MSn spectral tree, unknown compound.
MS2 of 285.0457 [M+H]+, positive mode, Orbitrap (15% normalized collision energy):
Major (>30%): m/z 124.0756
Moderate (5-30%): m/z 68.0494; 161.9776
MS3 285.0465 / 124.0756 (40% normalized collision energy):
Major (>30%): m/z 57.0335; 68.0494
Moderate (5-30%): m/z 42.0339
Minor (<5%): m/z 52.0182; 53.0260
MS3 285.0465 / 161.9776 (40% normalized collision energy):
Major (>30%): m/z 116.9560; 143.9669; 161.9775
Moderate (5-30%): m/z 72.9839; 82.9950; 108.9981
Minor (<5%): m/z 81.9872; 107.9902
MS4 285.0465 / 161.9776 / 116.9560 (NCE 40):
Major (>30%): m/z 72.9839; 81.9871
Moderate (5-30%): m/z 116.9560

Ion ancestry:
C12H14ClN2O2S+, minus C5H4ClNOS gives C7H10NO+
C12H14ClN2O2S+, minus C7H9NO gives C5H5ClNOS+, minus CH3NO gives C4H2ClS+
Formula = C12H13ClN2O2S
Smiles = c1(C[S+]([O-])c2ncccc2Cl)c(C)noc1CC
